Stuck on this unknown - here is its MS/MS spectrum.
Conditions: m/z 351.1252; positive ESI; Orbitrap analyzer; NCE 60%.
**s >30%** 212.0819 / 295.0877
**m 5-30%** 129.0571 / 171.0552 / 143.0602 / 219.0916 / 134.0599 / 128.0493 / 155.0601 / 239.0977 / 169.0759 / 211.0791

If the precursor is [M+H]+, then M = 351.1252 - 1.0073 = 350.1179 Da.
47 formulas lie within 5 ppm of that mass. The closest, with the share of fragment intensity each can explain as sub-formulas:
C19H15FN4O2 +0.1 ppm, 100%
C10H17F2N8O2P -0.3 ppm, 92%
C11H17ClF2N8O -0.8 ppm, 78%
C9H13F3N10O2 +1.2 ppm, 100%
C22H14N4O +3.3 ppm, 77%
Tie-break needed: C19H15FN4O2 = C9H13F3N10O2 on fragment coverage. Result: C19H15FN4O2 (+0.1 ppm, RDBE 14).
Here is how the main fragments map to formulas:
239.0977 C15H12FN2+, loss of C4H4N2O2
219.0916 C15H11N2+, loss of C4H5FN2O2
212.0819 C12H10N3O+, loss of C7H6FNO
171.0552 C10H7N2O+, loss of C9H9FN2O
155.0601 C10H7N2+, loss of C9H9FN2O2
143.0602 C9H7N2+, loss of C10H9FN2O2
134.0599 C8H8NO+, loss of C11H8FN3O
128.0493 C9H6N+, loss of C10H10FN3O2
In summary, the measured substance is Cc1nnc(-c2ccc3ccn(CC(=O)Nc4ccccc4F)c3c2)o1, of composition C19H15FN4O2.
